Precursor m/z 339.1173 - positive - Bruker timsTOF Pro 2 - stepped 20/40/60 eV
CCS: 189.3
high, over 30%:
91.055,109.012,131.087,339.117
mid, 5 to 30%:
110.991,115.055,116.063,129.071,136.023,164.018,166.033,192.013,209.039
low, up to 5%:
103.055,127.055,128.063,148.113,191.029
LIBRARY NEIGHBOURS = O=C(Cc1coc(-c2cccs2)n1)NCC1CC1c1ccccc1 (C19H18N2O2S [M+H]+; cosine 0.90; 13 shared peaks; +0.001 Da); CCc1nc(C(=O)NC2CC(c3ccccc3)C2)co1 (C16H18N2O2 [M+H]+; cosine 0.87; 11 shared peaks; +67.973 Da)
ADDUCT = [M+H]+
FORMULA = C19H18N2O2S
FRAGMENTS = 131.087 C10H11+; 116.063 C9H8+; 91.055 C7H7+
DIAGNOSTIC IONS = 91.055 = benzyl/tropylium
NAME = N-(3-phenylcyclobutyl)-2-[2-(thiophen-2-yl)-1,3-oxazol-4-yl]acetamide
SMILES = O=C(Cc1coc(-c2cccs2)n1)NC1CC(c2ccccc2)C1
